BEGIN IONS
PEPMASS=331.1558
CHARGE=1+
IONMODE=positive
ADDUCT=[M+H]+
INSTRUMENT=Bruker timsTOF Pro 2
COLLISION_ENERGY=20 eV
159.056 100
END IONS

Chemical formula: C20H18N4O. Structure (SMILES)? C=CCN(Cc1ccc(C#N)cc1)C(=O)c1nc(C)n2ccccc12. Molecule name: N-[(4-cyanophenyl)methyl]-3-methyl-N-(prop-2-en-1-yl)imidazo[1,5-a]pyridine-1-carboxamide.
